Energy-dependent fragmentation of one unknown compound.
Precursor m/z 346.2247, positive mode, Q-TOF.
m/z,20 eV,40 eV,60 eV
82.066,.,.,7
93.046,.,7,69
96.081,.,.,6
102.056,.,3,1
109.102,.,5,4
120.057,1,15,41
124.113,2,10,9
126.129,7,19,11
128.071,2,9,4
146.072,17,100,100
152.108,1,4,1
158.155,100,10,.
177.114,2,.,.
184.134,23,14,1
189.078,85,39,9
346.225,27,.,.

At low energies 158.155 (C9H20NO+) dominates the spectrum; 146.072 (C8H8N3+) does so at high energies.
1. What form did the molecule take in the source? [M+H]+
2. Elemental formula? C18H27N5O2
3. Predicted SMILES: CCCC1(COC)CCCN1C(=O)NC(C)c1nnc2ccccn12
